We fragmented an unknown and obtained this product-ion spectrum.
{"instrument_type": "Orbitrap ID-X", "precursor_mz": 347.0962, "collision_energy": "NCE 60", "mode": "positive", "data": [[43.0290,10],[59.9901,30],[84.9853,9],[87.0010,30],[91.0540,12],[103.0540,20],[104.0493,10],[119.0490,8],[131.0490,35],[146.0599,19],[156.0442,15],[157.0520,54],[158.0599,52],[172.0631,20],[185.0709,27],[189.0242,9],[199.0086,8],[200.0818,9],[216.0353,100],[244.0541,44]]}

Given [M+H]+, one obtains M = 347.0962 - 1.0073 = 346.0889 Da.
5 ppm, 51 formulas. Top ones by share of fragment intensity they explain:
C19H14N4OS +0.3 ppm, 100%
C11H16ClFN8S -0.6 ppm, 92%
C14H17F2N2O4P -1.4 ppm, 91%
C9H12F2N10OS +1.4 ppm, 100%
C16H15FN4O2S -3.0 ppm, 100%
Candidate C19H14N4OS preferred (+0.3 ppm, RDBE 15); candidates such as C9H12F2N10OS achieve the same coverage only with more heteroatom kinds.
Main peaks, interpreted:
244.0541 C12H10N3OS+, loss of C7H5N
131.0490 C9H7O+, loss of C10H8N4S
104.0493 C7H6N+, loss of C12H9N3OS
103.0540 C8H7+, loss of C11H8N4OS
91.0540 C7H7+, loss of C12H8N4OS
The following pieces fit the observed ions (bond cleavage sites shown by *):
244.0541 *CSc1nnc(-c2oc3ccccc3c2C)n1*
131.0490 *c1oc2ccccc2c1C
104.0493 *N=C(*)c1ccccc1
Answer: C19H14N4OS, Cc1c(-c2nnc3n2N=C(c2ccccc2)CS3)oc2ccccc12
